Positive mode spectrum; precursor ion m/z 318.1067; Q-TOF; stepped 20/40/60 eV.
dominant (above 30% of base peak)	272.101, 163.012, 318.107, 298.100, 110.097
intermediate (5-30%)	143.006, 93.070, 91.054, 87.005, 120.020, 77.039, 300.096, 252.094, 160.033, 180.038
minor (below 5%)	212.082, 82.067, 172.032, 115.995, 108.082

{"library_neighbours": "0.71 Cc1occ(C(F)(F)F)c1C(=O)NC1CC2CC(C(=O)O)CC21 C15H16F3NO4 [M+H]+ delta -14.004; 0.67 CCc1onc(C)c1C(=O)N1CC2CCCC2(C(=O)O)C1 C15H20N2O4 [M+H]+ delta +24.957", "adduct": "[M+H]+", "formula": "C13H14F3N3O3", "precursor_ion": "C13H15F3N3O3+", "fragments": "300.096 C13H13F3N3O2+, 298.100 C13H14F2N3O3+, 272.101 C12H13F3N3O+, 163.012 C5H2F3N2O+, 143.006 C5HF2N2O+, 110.097 C7H12N+, 93.070 C7H9+, 91.054 C7H7+", "neutral_losses": "H2O (water) to 300.096; FH (hydrogen fluoride) to 298.100; CH2O2 (formic acid (or H2O + CO)) to 272.101", "rdbe": "7", "smiles": "FC(F)(F)c1cn[nH]c1C(=O)N1CCC2(C(=O)O)CCCC12"}
